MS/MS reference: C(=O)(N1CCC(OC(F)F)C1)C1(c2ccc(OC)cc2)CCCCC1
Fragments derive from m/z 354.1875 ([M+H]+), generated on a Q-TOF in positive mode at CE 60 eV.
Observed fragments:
productMz 77.0392; h 5; ion C3H6FO+
productMz 79.0550; h 4
productMz 81.0705; h 6; ion C6H9+
productMz 88.0198; h 4; ion C3H3FNO+
productMz 91.0548; h 7; ion C4H8FO+
productMz 116.0509; h 3; ion C5H7FNO+
productMz 121.0652; h 100; ion C8H9O+
productMz 147.0813; h 3
